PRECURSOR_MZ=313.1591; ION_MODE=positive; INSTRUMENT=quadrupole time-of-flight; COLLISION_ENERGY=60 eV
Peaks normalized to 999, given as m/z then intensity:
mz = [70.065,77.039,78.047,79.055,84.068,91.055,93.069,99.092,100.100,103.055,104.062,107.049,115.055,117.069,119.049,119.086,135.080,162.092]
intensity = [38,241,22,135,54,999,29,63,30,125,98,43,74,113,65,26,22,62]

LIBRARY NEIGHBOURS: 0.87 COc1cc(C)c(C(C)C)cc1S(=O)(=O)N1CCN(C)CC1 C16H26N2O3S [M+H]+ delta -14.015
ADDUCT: [M+H]+
NEUTRAL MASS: 312.1508
FORMULA: C15H24N2O3S
SMILES: COc1ccc(C(C)C)cc1S(=O)(=O)N1CCN(C)CC1
